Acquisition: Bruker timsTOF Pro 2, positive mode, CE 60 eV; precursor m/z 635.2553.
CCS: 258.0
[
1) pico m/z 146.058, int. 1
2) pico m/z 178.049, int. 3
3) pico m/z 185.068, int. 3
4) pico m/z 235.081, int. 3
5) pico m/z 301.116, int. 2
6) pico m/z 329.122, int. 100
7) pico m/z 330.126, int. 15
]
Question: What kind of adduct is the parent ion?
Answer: [2M+Na]+
Question: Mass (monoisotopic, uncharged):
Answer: 306.1328
Question: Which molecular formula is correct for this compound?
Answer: C14H18N4O4
Question: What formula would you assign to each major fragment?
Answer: 329.122 C14H18N4NaO4+
Question: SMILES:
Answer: Cc1ccoc1CN(C)C(=O)c1cn(C2COCC2O)nn1
